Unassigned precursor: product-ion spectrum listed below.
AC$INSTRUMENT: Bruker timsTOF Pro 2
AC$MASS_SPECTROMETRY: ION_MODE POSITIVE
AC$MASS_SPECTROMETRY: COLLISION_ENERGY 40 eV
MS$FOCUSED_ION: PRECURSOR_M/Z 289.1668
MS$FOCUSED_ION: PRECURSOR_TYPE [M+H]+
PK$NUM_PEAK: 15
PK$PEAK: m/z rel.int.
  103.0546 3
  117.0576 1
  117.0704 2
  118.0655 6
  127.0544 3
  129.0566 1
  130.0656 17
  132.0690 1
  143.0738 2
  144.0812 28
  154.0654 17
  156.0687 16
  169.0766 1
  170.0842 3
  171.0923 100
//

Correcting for [M+H]+, the parent compound comes out at 289.1668 - 1.0073 = 288.1595 Da.
Entry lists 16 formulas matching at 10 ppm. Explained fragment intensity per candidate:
C8H20N10S +0.7 ppm, 6%
C12H21FN4O3 -0.9 ppm, 1%
C15H20N4O2 +3.1 ppm, 99%
C8H17FN10O +8.5 ppm, 98%
C10H18F2N8 -9.5 ppm, 76%
Tied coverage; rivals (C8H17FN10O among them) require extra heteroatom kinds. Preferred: C15H20N4O2, +3.1 ppm, RDBE 8.
Working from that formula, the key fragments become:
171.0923 C11H11N2+, loss of C4H10N2O2
156.0687 C10H8N2+, loss of C5H13N2O2
154.0654 C11H8N+, loss of C4H13N3O2
118.0655 C8H8N+, loss of C7H13N3O2
Hence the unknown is Cc1ccn(-c2ccccc2CNC(=O)NCC(C)O)n1, corresponding to C15H20N4O2.
Why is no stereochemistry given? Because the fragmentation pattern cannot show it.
